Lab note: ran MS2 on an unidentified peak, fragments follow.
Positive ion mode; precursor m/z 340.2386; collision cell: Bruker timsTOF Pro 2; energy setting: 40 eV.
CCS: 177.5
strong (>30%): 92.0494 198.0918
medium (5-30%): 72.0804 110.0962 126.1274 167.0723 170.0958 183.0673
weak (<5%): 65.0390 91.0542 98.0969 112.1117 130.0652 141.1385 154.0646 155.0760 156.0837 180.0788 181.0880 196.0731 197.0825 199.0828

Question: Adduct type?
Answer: [M+H]+
Question: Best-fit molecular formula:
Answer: C21H29N3O
Question: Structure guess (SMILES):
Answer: CCN1CCCC(CNCc2ccccc2OCc2cccnc2)C1
